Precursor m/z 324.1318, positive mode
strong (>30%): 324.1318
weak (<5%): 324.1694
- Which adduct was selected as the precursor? [M+H]+
- what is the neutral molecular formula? C16H16F3N3O
- What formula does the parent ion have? C16H17F3N3O+
- Instrument: Orbitrap ID-X
- Which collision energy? NCE 20%
